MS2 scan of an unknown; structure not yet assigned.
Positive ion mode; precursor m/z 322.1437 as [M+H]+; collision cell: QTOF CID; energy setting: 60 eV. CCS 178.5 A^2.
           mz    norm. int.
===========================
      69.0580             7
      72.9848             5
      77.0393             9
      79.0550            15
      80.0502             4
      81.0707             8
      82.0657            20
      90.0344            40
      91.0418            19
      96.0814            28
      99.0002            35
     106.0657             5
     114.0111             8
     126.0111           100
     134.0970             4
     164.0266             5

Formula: C15H20ClN5O
Name: {1-[(1R,2S)-2-{[(5-chloropyridin-2-yl)methyl]amino}cyclohexyl]-1H-1,2,3-triazol-4-yl}methanol
Smiles: OCc1cn(C2CCCCC2NCc2ccc(Cl)cn2)nn1
